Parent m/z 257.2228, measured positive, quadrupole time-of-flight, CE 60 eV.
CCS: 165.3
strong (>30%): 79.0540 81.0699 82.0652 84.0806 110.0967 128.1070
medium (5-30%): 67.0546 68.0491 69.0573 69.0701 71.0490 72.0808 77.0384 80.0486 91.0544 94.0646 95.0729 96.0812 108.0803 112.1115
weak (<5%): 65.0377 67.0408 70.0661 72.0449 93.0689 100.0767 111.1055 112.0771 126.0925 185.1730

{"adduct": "[M+H]+", "formula": "C14H28N2O2", "smiles": "CC(C)COC1CCN(C(C)C(=O)N(C)C)CC1"}
